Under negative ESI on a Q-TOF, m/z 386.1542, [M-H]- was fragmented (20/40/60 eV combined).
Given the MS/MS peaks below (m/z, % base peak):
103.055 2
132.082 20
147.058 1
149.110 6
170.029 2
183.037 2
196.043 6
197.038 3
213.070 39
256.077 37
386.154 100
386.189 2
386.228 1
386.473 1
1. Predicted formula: C20H25N3O3S
2. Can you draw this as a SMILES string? c1cc(C(C)NC(=O)NC2(C)Cc3ccccc3C2)ccc1S(=O)(=O)NC
